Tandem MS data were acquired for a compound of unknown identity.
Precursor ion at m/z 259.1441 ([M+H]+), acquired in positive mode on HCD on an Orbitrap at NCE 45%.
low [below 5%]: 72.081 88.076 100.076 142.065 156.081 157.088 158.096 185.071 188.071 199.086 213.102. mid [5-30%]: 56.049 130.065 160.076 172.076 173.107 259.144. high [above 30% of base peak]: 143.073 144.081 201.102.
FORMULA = C15H18N2O2
SMILES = CN(C(=O)c1cc(C)nc2ccccc12)C(C)CO
